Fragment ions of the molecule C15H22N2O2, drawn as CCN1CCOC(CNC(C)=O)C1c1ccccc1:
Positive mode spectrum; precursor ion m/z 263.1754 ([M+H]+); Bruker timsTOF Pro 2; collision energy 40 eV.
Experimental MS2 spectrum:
Mass: 72.0823 91.0555 117.0709 144.0817 146.0971 158.0970 172.1126 204.1389
Relative intensity: 68 100 77 57 37 32 33 41
